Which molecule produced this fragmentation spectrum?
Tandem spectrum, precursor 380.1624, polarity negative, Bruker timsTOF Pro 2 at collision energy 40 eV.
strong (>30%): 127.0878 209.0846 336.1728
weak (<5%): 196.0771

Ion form [M-H]-; neutral M computed as 380.1624 + 1.0073 = 381.1697.
78 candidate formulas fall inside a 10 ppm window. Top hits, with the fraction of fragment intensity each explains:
C14H23N9O2S +0.4 ppm, 100%
C18H24FN3O5 -0.8 ppm, 100%
C21H23N3O4 +2.2 ppm, 100%
C11H21F2N9O4 +3.2 ppm, 100%
Tie-break: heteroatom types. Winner C21H23N3O4 (+2.2 ppm, RDBE 12); runner-up C14H23N9O2S needs more element kinds.
Sub-formulas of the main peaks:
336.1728 C20H22N3O2-, loss of carbon dioxide (CO2)
209.0846 C14H11NO-, loss of C7H11N2O3
196.0771 C13H10NO-, loss of C8H12N2O3
127.0878 C6H11N2O-, loss of C15H11NO3
Bond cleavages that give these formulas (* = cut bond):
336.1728 *c1ccc(C(=O)Nc2ccc(CN3CCCC(C(N)=O)C3)cc2)cc1
209.0846 *Cc1ccc(NC(=O)c2ccc(*)cc2)cc1
196.0771 *c1ccc(NC(=O)c2ccc(*)cc2)cc1
127.0878 *N1CCCC(C(N)=O)C1
This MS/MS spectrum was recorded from NC(=O)C1CCCN(Cc2ccc(NC(=O)c3ccc(C(=O)O)cc3)cc2)C1, which has the formula C21H23N3O4.
